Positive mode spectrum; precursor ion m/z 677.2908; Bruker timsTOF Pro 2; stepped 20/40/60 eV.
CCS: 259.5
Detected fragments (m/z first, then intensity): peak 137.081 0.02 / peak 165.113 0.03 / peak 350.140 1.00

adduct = [2M+Na]+
neutral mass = 327.1504
formula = C16H25NO4S
fragments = 350.140 C16H25NNaO4S+
groups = amide; sulfone; methoxy; benzene ring
smiles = CCC(C)(C)NC(=O)C(C)S(=O)(=O)Cc1cccc(OC)c1
